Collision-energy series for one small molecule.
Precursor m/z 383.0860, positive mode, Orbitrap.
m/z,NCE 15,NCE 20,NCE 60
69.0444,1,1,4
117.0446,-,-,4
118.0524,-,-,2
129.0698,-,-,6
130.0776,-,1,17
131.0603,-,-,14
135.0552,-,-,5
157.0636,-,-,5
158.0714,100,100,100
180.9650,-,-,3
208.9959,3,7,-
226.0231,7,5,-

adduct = [M+H]+
fragments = 158.0714 C9H8N3+, 131.0603 C8H7N2+, 130.0776 C10H10+
formula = C19H19BrN4
name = {[1-(3-bromophenyl)cyclopropyl]methyl}[(1H-imidazol-2-yl)(pyridin-3-yl)methyl]amine
smiles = Brc1cccc(C2(CNC(c3cccnc3)c3ncc[nH]3)CC2)c1
